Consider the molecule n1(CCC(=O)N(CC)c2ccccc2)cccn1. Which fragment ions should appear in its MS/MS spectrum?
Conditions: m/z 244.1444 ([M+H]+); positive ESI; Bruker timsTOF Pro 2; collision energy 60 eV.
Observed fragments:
big peaks, 30-100%: 77.0393 / 93.0581 / 94.0660 / 120.0817. mid-size peaks, 5-30%: 69.0450 / 91.0548 / 92.0500 / 103.0550 / 106.0659 / 118.0656 / 120.0453 / 122.0970 / 130.0659. small peaks, 0-5%: 79.0546 / 104.0498 / 105.0701 / 119.0739.
Ion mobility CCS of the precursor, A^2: 155.0
